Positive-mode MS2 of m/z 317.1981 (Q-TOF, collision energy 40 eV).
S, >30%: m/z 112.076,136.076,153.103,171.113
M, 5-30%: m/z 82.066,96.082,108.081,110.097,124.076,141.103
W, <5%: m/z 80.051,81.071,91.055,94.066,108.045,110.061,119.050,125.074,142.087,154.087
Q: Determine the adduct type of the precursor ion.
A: [M+H]+
Q: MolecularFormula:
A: C17H24N4O2
Q: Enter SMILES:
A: Cn1c(CCN2CCCC(O)(CC(N)=O)C2)nc2ccccc21
